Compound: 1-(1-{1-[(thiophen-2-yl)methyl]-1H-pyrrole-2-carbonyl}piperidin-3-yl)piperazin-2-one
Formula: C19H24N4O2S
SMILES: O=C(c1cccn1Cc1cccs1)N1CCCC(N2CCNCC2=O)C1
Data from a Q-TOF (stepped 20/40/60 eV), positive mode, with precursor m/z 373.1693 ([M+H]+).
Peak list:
97.011 (100) [C5H5S+], 190.033 (53) [C10H8NOS+], 373.170 (35) [C19H25N4O2S+], 210.124 (21) [C10H16N3O2+], 184.145 (14) [C9H18N3O+], 99.007 (4), 84.081 (3) [C5H10N+], 192.029 (3)
